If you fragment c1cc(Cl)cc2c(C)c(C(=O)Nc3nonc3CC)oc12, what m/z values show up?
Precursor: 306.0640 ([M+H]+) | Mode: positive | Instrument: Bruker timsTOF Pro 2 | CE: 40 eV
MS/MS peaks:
[101.0390,3] C8H5+;[102.0467,5] C8H6+;[137.0159,13] C8H6Cl+;[139.0319,3] C8H8Cl+;[149.0159,3] C9H6Cl+;[165.0112,4] C9H6ClO+;[192.0217,3] C10H7ClNO+;[193.0059,100] C10H6ClO2+;[261.0434,8]
